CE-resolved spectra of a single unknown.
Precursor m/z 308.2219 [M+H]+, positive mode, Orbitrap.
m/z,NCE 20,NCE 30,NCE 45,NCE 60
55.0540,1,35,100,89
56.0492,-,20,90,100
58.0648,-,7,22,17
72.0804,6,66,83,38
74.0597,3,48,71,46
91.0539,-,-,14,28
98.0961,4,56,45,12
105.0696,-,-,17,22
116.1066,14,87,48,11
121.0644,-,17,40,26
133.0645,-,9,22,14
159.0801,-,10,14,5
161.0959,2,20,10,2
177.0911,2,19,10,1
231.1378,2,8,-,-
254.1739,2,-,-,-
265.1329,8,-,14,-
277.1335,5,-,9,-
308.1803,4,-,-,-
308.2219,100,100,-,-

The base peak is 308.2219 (C18H30NO3+) when the collision energy is low and 56.0492 (C3H6N+) when it is high.
1. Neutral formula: C18H29NO3
2. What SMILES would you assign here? CC(C)NCC(O)COc1ccc(CCOCC2CC2)cc1
3. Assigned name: Levobetaxolol
